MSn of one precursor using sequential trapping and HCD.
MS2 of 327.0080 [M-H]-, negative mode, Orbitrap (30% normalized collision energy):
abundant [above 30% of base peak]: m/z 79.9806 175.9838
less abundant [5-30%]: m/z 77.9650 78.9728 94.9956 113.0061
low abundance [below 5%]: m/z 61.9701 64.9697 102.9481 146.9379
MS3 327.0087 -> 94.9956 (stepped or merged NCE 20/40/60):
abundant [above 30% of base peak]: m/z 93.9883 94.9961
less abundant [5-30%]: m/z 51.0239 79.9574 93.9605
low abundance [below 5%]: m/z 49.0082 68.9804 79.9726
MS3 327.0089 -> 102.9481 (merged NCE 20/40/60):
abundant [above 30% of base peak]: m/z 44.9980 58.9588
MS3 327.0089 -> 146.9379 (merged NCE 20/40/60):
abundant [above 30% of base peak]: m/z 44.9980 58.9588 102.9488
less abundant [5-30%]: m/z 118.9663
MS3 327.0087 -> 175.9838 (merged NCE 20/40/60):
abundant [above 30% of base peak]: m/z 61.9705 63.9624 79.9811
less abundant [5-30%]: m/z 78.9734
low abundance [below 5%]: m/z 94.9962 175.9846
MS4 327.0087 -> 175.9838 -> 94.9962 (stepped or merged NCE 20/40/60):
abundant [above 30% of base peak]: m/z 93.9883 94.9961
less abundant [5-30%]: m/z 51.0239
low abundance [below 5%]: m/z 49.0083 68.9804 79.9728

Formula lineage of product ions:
C10H10F3N2O3S2- -(C5H7F3N2O3S)-> C5H3S-
C10H10F3N2O3S2- -(C5H4F3NO)-> C5H6NO2S2- -(H3NO2S)-> C5H3S-
{"formula": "C10H11F3N2O3S2", "smiles": "NS(=O)(=O)c1ccc(CC(=O)NC2(C(F)(F)F)CC2)s1"}
